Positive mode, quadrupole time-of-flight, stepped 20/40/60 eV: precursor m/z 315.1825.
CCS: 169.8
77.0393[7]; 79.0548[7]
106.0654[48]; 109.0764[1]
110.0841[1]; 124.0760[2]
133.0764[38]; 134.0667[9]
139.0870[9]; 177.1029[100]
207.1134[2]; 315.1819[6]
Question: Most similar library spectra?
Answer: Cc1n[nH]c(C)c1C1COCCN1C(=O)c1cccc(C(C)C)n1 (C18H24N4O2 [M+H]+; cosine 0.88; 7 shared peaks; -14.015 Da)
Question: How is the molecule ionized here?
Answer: [M+H]+
Question: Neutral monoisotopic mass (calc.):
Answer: 314.1743
Question: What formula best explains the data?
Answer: C17H22N4O2
Question: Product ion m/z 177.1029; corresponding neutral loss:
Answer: C7H10N2O
Question: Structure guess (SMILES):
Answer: Cc1cnc(C(=O)N2CCOCC2c2c(C)n[nH]c2C)c(C)c1
